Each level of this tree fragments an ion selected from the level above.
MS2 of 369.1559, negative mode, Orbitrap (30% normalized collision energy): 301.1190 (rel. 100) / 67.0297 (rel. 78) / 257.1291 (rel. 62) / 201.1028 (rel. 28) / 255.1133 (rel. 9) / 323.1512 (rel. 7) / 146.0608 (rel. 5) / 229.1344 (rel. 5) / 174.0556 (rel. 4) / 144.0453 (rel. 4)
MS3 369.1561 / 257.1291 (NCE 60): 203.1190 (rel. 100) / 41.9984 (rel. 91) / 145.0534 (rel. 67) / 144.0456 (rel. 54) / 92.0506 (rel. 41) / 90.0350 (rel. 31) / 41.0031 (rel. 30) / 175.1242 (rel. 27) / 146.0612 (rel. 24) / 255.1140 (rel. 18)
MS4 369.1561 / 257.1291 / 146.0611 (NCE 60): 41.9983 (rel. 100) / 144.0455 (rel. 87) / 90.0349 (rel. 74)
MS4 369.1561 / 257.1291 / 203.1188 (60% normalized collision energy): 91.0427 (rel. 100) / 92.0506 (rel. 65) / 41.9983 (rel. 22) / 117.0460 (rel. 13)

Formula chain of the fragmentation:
C19H21N4O4-, minus C4H4N2O2 gives C15H17N2O2-, minus C6H9NO gives C9H8NO-
C19H21N4O4-, minus C4H4N2O2 gives C15H17N2O2-, minus C3H2O gives C12H15N2O-
ADDUCT: [M-H]-
FORMULA: C19H22N4O4
SMILES: O=C(CCn1ccnc1)Nc1cccc(C(=O)N2CCCCC2C(=O)O)c1
